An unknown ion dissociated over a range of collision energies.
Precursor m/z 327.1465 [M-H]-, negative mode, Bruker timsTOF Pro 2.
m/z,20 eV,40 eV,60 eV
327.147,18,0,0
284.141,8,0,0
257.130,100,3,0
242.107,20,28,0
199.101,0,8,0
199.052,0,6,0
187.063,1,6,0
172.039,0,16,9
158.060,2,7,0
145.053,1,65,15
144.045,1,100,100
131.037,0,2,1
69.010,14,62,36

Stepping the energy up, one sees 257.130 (C15H17N2O2-) lose its lead to 144.045 (C9H6NO-).
{"fragments": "257.130 C15H17N2O2-; 242.107 C14H14N2O2-; 172.039 C10H6NO2-; 144.045 C9H6NO-; 69.010 C2HN2O-", "formula": "C17H20N4O3", "smiles": "c1(OC)ccc2[nH]cc(CC(=O)NC(c3ncon3)C(C)C)c2c1", "name": "2-(5-methoxy-1H-indol-3-yl)-N-[2-methyl-1-(1,2,4-oxadiazol-3-yl)propyl]acetamide"}
